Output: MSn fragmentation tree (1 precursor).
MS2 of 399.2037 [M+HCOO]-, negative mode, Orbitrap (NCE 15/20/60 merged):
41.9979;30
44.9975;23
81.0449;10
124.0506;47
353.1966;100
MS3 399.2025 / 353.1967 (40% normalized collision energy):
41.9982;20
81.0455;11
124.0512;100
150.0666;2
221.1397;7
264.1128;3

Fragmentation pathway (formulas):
C21H27N4O4-, minus CH2O2 gives C20H25N4O2-
Formula	C20H26N4O2
Name	1-(3-METHYL-1H-PYRAZOLE-5-CARBONYL)-4-PHENYL-3-(PYRROLIDIN-1-YL)PIPERIDIN-4-OL
Smiles	Cc1cc(C(=O)N2CCC(O)(c3ccccc3)C(N3CCCC3)C2)n[nH]1
